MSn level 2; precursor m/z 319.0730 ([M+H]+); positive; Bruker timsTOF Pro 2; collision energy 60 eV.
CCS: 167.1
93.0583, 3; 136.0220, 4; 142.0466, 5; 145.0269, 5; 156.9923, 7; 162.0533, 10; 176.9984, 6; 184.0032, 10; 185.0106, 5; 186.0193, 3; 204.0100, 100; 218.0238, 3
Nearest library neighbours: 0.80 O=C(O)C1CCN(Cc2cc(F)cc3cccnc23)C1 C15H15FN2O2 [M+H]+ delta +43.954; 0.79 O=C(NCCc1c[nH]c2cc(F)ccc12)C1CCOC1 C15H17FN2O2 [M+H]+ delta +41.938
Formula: C13H13F3N2O2S
Calculate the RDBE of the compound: 7
Structure, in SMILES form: FC(F)(F)c1ccc(SCCC#N)c(NC(=O)COC)c1
